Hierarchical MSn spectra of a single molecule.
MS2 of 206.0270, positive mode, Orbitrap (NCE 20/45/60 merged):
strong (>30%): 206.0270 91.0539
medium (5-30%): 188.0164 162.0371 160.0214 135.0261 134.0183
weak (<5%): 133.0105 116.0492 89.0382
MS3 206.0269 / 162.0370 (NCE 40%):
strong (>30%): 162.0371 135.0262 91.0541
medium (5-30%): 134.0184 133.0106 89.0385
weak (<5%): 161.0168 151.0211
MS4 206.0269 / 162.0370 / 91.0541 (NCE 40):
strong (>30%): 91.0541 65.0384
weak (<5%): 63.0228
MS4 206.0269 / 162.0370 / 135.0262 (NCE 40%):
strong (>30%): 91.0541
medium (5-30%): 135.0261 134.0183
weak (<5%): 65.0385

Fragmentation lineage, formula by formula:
C10H8NO2S+, minus CO2 gives C9H8NS+, minus CHN gives C8H7S+
Which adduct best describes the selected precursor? [M+H]+. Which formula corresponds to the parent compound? C10H7NO2S. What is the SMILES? O=C(O)c1cccc(-c2cscn2)c1. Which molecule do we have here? 3-(1,3-thiazol-4-yl)benzoic acid.
